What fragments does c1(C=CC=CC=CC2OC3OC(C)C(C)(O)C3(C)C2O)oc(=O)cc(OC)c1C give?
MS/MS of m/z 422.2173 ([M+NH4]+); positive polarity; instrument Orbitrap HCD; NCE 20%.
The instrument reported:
139.0388 3 C7H7O3+, 217.0861 3 C13H13O3+, 221.0813 4 C12H13O4+, 231.1018 20 C14H15O3+, 259.0965 100 C15H15O4+, 271.1329 3 C17H19O3+, 277.1076 19 C15H17O5+, 281.1179 3 C18H17O3+, 283.1332 10 C18H19O3+, 299.1283 58 C18H19O4+, 317.1387 11 C18H21O5+, 327.1592 12 C20H23O4+, 351.1590 4 C22H23O4+, 369.1698 5 C22H25O5+, 405.1923 3 C22H29O7+
